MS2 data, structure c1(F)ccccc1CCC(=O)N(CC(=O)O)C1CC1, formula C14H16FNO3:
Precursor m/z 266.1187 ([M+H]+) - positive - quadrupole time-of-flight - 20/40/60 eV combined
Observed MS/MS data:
mz <- c(70.0656, 77.0392, 83.0297, 102.0484, 103.0550, 109.0452, 116.0713, 123.0613, 151.0568)
intensity <- c(7, 16, 3, 3, 51, 28, 70, 100, 3)
label <- c("C4H8N+", NA, NA, NA, NA, "C7H6F+", "C5H10NO2+", "C8H8F+", "C9H8FO+")
CCS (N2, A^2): 155.5
